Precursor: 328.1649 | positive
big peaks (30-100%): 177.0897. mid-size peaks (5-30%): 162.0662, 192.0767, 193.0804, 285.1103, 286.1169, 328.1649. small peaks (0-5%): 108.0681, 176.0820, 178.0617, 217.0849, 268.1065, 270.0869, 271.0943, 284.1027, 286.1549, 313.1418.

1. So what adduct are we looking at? [M+H]+
2. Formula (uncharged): C18H21N3O3
3. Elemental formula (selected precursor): C18H22N3O3+
4. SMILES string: CCCOc1cccc(Oc2cc3c(cc2N)n(C)c(=O)n3C)c1
5. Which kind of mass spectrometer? Orbitrap ID-X
6. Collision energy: NCE 45
